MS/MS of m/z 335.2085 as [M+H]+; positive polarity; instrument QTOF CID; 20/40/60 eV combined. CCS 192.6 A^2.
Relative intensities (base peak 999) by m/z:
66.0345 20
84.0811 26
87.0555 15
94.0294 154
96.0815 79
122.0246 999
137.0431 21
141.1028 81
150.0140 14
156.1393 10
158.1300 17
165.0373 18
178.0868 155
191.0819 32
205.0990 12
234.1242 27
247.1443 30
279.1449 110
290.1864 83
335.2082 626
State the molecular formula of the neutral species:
C17H26N4O3
Fingerprint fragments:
84.0811 = tetrahydropyridinium (piperidine type)
Predicted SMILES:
N1(CC(N)=O)CCC(NC(=O)c2ccc(OCC(C)C)nc2)CC1
Compound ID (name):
N-[1-(carbamoylmethyl)piperidin-4-yl]-6-(2-methylpropoxy)pyridine-3-carboxamide
